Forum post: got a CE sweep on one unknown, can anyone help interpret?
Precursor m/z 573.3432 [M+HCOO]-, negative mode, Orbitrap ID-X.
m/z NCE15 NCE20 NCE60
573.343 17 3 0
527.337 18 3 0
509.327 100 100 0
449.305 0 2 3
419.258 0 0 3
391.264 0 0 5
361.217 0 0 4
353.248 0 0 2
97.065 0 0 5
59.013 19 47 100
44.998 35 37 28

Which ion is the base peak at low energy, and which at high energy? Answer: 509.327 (C32H45O5-) and 59.013 (C2H3O2-), respectively.
{"fragments": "527.337 C32H47O6-; 509.327 C32H45O5-; 59.013 C2H3O2-; 44.998 CHO2-", "formula": "C32H48O6", "class": "Prenol lipids", "name": "Alisol C monoacetate", "smiles": "CC(=O)OC(CC(C)C1=C2CC(O)C3C4(C)CCC(=O)C(C)(C)C4CCC3(C)C2(C)CC1=O)C1OC1(C)C", "main_family": "Alismataceae"}
